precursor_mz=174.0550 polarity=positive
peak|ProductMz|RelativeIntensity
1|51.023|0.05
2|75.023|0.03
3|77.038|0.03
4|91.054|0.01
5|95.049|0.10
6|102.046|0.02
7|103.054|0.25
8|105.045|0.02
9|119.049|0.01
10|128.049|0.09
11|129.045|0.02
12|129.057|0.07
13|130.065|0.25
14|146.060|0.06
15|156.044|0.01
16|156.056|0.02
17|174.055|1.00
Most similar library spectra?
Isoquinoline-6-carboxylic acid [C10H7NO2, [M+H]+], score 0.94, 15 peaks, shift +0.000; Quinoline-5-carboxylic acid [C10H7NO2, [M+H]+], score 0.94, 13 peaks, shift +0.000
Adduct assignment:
[M+H]+
Predicted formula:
C10H7NO2
Write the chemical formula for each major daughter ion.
146.060 C9H8NO+; 130.065 C9H8N+; 129.057 C9H7N+; 128.049 C9H6N+; 77.038 C6H5+
What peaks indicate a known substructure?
77.038 = phenyl
Substructures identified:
carboxylic acid; benzene ring; pyridine
Putative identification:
Isoquinoline-5-carboxylic acid
2D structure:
O=C(O)c1cccc2cnccc12
Instrument:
Orbitrap ID-X, MSn scans merged into one pseudo-MS2
CE:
merged NCE 20/40/60
